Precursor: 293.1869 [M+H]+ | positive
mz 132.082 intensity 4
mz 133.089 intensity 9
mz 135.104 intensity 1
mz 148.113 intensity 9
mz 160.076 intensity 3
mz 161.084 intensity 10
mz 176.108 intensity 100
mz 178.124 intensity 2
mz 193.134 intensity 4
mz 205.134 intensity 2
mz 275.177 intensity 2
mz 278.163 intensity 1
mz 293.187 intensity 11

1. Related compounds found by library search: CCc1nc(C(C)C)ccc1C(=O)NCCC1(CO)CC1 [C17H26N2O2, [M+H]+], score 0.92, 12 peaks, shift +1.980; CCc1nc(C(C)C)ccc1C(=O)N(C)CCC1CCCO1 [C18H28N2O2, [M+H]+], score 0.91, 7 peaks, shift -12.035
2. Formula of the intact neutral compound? C16H24N2O3
3. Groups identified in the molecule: amide; alcohol; pyridine
4. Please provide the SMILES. CCc1nc(C(C)C)ccc1C(=O)NCC1(O)CCOC1
5. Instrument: Bruker timsTOF Pro 2
6. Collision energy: 40 eV
7. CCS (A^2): 177.0
